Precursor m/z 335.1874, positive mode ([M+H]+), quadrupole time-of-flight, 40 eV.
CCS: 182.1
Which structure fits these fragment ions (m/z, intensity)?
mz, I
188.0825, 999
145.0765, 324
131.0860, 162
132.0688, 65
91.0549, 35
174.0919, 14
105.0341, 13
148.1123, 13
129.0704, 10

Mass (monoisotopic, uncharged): 334.1794. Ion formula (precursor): C20H23N4O+. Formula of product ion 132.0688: C8H8N2+. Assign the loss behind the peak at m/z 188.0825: C10H13N. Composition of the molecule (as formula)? C20H22N4O. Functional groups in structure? urea, benzene ring, pyridine, pyrrolidine, imidazole. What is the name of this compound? N-(2-{imidazo[1,2-a]pyridin-2-yl}ethyl)-2-phenylpyrrolidine-1-carboxamide. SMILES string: O=C(NCCc1cn2ccccc2n1)N1CCCC1c1ccccc1.
